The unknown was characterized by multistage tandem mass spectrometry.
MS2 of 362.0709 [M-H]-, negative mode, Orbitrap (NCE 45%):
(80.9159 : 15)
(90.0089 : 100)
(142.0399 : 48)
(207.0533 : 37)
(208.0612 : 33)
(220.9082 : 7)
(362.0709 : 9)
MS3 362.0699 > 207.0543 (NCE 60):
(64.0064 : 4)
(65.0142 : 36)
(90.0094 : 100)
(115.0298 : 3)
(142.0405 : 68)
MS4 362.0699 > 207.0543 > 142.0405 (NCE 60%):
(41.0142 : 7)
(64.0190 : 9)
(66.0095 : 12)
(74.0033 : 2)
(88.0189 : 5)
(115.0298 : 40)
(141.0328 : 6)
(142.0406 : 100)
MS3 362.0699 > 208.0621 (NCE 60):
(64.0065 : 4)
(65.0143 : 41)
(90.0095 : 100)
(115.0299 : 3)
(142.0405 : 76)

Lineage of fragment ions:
C18H12N5O2S- -(C7H7O2S)-> C11H5N5-
C18H12N5O2S- -(C7H6O2S)-> C11H6N5-
1. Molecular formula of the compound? C18H13N5O2S
2. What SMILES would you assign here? c1cccc(S(=O)(=O)Nc2nc3nc4ccccc4n3cc2C#N)c1C
